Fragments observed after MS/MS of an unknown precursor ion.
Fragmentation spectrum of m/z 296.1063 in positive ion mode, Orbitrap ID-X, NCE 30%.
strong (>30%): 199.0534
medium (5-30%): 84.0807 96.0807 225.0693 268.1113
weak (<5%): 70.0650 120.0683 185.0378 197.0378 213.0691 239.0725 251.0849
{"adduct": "[M+H]+", "neutral_mass": "295.0991", "precursor_ion": "C13H18N3O3S+", "fragments": "268.1113 C12H18N3O2S+; 199.0534 C8H11N2O2S+; 84.0807 C5H10N+", "neutral_losses": "CO (carbon monoxide) to 268.1113", "formula": "C13H17N3O3S", "rdbe": "7", "groups": "lactam, aniline nitrogen, pyridine, piperazine", "smiles": "CS(=O)(=O)c1ccc(N2CCN(C3CC3)C(=O)C2)nc1"}
